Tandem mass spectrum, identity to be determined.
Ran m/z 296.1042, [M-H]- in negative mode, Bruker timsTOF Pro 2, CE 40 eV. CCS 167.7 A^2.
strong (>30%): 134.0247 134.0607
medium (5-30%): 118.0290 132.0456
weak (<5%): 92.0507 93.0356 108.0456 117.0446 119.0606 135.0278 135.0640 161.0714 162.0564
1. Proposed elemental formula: C16H15N3O3
2. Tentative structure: CC(C(=O)NCc1cccnc1)n1c(=O)oc2ccccc21
